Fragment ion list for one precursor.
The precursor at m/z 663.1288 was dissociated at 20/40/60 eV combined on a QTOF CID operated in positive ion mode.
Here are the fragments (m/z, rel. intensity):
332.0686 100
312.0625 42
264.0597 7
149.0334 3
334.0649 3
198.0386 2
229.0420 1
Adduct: [2M+H]+
Formula: C13H12F3N3O2S
Rdbe: 8
Smiles: CS(=O)c1cccc(NC(=O)Cn2ccc(C(F)(F)F)n2)c1
